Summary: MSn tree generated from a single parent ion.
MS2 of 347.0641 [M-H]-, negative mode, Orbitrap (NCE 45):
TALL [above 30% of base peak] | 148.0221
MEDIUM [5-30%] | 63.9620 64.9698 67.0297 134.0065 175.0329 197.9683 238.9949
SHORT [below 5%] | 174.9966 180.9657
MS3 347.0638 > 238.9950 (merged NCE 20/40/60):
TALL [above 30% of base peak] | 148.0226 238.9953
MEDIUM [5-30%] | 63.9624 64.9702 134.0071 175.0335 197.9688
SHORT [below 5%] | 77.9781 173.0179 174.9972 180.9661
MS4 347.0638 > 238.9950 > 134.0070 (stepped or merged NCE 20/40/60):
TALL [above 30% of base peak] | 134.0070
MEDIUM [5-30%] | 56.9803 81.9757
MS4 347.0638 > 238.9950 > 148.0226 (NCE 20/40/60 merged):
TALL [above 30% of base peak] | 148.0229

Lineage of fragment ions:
C15H15N4O2S2- -(C6H8N2)-> C9H7N2O2S2- -(C2H3NO2S)-> C7H4NS-
Candidate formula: C15H16N4O2S2. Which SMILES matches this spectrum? O=S(=O)(NC1CC(Cn2cccn2)C1)c1cnc2ccsc2c1.
